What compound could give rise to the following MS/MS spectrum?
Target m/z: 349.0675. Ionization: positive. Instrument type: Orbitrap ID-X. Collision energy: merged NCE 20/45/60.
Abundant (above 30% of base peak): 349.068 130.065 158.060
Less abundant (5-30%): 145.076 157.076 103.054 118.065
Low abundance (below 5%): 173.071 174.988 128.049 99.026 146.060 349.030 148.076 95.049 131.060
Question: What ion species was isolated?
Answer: [M+H]+
Question: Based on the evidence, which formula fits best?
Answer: C16H16N2O3S2
Question: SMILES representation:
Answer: CCc1ccc(S(=O)(=O)NCc2cccnc2-c2ccco2)s1
